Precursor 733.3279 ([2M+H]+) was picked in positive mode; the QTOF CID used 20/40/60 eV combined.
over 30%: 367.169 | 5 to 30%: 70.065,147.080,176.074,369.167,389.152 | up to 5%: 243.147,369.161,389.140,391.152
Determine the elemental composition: C18H26N2O4S. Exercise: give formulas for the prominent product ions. 176.074 C7H14NO2S+, 147.080 C10H11O+, 70.065 C4H8N+. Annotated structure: CCCS(=O)(=O)N1CCCC1C(=O)NCCc1ccc2c(c1)CCO2.
